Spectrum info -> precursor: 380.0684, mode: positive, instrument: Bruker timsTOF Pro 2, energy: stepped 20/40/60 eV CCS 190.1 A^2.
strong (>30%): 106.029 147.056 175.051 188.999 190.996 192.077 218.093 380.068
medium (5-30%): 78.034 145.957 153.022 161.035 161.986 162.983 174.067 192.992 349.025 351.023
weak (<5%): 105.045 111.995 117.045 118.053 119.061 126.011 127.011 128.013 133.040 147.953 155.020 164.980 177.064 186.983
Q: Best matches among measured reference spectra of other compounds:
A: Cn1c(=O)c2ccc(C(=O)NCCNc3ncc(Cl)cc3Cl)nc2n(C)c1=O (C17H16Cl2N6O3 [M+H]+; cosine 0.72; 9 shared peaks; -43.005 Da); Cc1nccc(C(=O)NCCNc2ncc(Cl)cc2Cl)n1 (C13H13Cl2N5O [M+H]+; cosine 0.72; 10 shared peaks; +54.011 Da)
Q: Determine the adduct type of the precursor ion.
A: [M+H]+
Q: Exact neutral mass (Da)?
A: 379.0603
Q: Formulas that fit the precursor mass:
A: C16H15Cl2N5O2 (+2.2 ppm), C11H20ClF2N3O3S2 (+2.3 ppm), C20H9N7S (-7.6 ppm), C23H10FN3S (+8.4 ppm), C16H12ClF2N5O2 (-9.6 ppm); 158 CHNOPSFCl formulas within 10 ppm
Q: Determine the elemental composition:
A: C16H15Cl2N5O2
Q: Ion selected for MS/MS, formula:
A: C16H16Cl2N5O2+
Q: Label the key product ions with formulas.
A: 218.093 C11H12N3O2+; 188.999 C7H7Cl2N2+; 175.051 C9H7N2O2+
Q: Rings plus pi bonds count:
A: 11
Q: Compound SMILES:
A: Cc1cc(C(=O)NCCNc2ncc(Cl)cc2Cl)c2c(C)noc2n1
